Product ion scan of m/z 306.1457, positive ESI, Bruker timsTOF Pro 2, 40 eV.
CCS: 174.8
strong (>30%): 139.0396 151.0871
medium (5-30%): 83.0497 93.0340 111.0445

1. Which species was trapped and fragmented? [M+H]+
2. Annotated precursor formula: C15H20N3O4+
3. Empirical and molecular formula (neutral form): C15H19N3O4
4. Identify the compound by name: 5-{[(3-tert-butyl-1H-pyrazol-5-yl)formamido]methyl}-3-methylfuran-2-carboxylic acid
5. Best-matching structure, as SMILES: Cc1cc(CNC(=O)c2cc(C(C)(C)C)n[nH]2)oc1C(=O)O
